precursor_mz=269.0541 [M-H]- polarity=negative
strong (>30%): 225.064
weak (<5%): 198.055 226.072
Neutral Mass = 270.0616
Formula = C12H9F3N2O2
Precursor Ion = C12H8F3N2O2-
Fragments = 225.064 C11H8F3N2-
Smiles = Cc1cccc(-n2ncc(C(=O)O)c2C(F)(F)F)c1
Instrument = Bruker timsTOF Pro 2
Collision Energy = 20 eV
Ccs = 170.8
